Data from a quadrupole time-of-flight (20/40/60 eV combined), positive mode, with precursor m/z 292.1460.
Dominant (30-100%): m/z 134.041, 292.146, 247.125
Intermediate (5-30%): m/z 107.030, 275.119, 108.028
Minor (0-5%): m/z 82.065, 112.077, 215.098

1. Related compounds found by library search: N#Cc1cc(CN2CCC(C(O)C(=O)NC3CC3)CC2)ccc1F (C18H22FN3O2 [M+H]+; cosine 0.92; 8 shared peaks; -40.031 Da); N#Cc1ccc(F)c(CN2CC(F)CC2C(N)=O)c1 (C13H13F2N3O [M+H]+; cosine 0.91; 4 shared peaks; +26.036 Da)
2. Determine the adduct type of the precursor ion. [M+H]+
3. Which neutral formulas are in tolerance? C15H18FN3O2 (+1.4 ppm), C13H23FNO3P (-4.2 ppm), C9H20F3N3O4 (-6.4 ppm), C10H21N5O3S (+7.6 ppm); 18 CHNOPSFCl formulas within 10 ppm
4. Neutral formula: C15H18FN3O2
5. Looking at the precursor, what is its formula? C15H19FN3O2+
6. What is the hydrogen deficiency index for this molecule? 8
7. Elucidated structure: N#Cc1cc(CN2CCC(C(O)C(N)=O)CC2)ccc1F
